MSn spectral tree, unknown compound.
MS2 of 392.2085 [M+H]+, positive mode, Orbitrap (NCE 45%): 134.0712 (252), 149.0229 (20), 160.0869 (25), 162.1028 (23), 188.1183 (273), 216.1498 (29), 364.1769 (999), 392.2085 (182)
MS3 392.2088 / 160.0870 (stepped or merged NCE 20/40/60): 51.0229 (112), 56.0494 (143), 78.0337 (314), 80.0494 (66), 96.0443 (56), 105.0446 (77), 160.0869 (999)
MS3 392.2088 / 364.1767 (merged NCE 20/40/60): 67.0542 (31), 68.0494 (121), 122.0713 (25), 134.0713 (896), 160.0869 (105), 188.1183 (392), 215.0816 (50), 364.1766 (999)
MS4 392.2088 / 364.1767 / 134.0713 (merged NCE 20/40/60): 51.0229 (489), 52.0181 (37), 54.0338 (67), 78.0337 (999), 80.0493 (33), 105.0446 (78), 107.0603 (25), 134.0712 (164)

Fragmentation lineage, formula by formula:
C22H26N5O2+, minus C13H16N2O2 gives C9H10N3+
C22H26N5O2+, minus C2H4 gives C20H22N5O2+, minus C13H14N2O2 gives C7H8N3+
1. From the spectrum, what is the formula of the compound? C22H25N5O2
2. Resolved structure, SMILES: O=C1CN(C2CCN(c3cc(C4CCC4)ncn3)CC2)C(=O)N1c1ccccc1
